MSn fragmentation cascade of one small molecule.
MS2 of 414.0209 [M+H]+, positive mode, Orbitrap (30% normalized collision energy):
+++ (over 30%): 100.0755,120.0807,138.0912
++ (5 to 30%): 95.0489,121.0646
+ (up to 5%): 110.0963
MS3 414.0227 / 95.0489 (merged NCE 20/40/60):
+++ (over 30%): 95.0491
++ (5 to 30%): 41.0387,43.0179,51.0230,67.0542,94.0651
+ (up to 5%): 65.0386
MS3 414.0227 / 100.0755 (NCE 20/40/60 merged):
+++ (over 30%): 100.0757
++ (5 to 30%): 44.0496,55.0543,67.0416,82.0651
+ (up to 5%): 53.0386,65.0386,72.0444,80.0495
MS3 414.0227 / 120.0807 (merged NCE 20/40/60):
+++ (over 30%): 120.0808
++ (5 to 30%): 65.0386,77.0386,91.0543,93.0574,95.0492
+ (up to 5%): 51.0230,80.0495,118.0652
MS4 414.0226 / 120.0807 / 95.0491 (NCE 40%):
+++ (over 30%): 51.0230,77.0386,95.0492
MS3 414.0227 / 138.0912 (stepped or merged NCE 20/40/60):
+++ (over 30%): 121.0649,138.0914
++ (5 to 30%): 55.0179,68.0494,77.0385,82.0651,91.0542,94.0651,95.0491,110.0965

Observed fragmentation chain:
C16H18BrClN3O3+, minus C10H11BrClN3O2 gives C6H7O+
C16H18BrClN3O3+, minus C11H8BrClN2O2 gives C5H10NO+
C16H18BrClN3O3+, minus C8H8BrClN2O3 gives C8H10N+
C16H18BrClN3O3+, minus C8H6BrClN2O2 gives C8H12NO+
Question: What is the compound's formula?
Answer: C16H17BrClN3O3
Question: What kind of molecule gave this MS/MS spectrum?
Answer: Benzodiazines
Question: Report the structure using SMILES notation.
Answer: O=C(CC1NCCCC1O)Cn1cnc2cc(Br)c(Cl)cc2c1=O
Question: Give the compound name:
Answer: Halofuginone
